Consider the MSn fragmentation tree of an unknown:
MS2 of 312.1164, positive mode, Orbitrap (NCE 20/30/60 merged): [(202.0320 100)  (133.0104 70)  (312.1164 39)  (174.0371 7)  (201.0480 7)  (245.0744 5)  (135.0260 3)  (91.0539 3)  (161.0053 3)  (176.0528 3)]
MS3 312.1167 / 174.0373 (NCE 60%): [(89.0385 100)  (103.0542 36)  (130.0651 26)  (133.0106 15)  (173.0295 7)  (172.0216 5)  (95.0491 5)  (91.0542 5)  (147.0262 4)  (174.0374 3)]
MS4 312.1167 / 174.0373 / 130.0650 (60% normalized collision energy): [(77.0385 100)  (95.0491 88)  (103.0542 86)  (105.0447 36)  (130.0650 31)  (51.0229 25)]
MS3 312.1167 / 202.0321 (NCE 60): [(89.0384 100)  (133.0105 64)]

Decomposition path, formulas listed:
C17H18N3OS+, minus C7H10N2O gives C10H8NS+, minus CS gives C9H8N+
C17H18N3OS+, minus C6H10N2 gives C11H8NOS+
ADDUCT	[M+H]+
FORMULA	C17H17N3OS
SMILES	c1cccn1CCNC(=O)c1sc(C)nc1-c1ccccc1
